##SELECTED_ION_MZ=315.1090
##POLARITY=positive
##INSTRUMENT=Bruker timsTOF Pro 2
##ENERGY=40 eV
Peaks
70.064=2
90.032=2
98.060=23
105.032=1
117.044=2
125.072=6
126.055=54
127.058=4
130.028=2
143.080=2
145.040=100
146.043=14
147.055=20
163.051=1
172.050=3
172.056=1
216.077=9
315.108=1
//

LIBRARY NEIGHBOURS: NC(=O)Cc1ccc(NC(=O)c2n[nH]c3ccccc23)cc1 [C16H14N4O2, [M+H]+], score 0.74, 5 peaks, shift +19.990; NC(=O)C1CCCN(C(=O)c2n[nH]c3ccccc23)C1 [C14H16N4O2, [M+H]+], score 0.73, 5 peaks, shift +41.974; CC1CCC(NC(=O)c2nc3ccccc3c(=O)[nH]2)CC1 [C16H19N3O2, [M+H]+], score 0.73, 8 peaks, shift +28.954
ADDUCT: [M+H]+
CANDIDATE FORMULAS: C15H14N4O4 (+0.7 ppm), C10H17F3N4O2S (-2.3 ppm), C12H18ClF3N2O2 (+2.7 ppm), C10H23ClN4OS2 (+4.9 ppm), C12H20F2O5S (+5.6 ppm); 51 CHNOPSFCl formulas within 10 ppm
FORMULA: C15H14N4O4
FRAGMENTS: 145.040 C8H5N2O+, 126.055 C6H8NO2+, 98.060 C5H8NO+
DIAGNOSTIC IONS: 70.064 = pyrrolinium (proline/pyrrolidine immonium)
SMILES: O=C(NCCN1C(=O)CCC1=O)c1nc2ccccc2c(=O)[nH]1
